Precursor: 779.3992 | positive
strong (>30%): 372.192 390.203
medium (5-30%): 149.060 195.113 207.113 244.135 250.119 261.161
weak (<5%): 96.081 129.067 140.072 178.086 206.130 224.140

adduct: [2M+H]+
formula: C20H27N3O5
precursor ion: C40H55N6O10+
fragments: 390.203 C20H28N3O5+; 372.192 C20H26N3O4+; 244.135 C15H18NO2+; 195.113 C10H15N2O2+; 149.060 C9H9O2+
smiles: O=C1NCCC1C(=O)NCC1(O)CCN(C(=O)c2occ3c2CCCC3)CC1
instrument: Bruker timsTOF Pro 2
collision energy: 20/40/60 eV combined
ccs: 277.2
